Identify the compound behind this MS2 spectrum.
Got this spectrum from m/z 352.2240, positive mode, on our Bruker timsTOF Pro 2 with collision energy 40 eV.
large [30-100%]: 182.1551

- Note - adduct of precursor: [M+H]+
- Neutral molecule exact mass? 351.2158
- formula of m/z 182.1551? C11H20NO+
- Which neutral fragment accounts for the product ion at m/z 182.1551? C7H10N2O3
- Deduce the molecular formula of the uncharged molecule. C18H29N3O4
- Unsaturation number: 6
- Which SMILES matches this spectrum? N1(Cc2nnc(C3(OC)CCOC3)o2)CCC2(CCC(O)CC2)CC1
